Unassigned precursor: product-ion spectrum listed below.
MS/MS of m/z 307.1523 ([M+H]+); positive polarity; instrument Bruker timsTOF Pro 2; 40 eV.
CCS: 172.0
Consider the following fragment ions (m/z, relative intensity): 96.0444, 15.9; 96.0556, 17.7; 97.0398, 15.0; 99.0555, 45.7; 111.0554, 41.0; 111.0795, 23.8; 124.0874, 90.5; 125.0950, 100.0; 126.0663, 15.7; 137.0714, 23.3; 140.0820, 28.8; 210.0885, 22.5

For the [M+H]+ case the neutral comes to 307.1523 - 1.0073 = 306.1450 Da.
There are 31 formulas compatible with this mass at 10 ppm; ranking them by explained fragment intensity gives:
C13H18N6O3 +3.2 ppm, 100%
C11H20F2N6S +3.9 ppm, 100%
C8H19ClN10O +6.0 ppm, 100%
Fragment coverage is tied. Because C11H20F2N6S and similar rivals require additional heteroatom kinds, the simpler C13H18N6O3 is chosen (+3.2 ppm; RDBE 8).
Top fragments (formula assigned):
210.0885 C9H12N3O3+, loss of C4H7N3
140.0820 C6H10N3O+, loss of C7H9N3O2
137.0714 C7H9N2O+, loss of C6H10N4O2
124.0874 C6H10N3+, loss of C7H9N3O3
111.0554 C5H7N2O+, loss of C8H12N4O2
99.0555 C4H7N2O+, loss of C9H12N4O2
96.0556 C4H6N3+, loss of C9H13N3O3
Substructures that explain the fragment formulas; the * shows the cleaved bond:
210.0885 *C(=O)NC1COCC1Oc1cnn(C)c1
111.0554 *C(*)Oc1cnn(C)c1
99.0555 *Oc1cnn(C)c1
96.0556 *c1cnnn1CC
Identified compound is 1-ethyl-N-[(3S,4S)-4-[(1-methyl-1H-pyrazol-4-yl)oxy]oxolan-3-yl]-1H-1,2,3-triazole-5-carboxamide; C13H18N6O3; CCn1nncc1C(=O)NC1COCC1Oc1cnn(C)c1
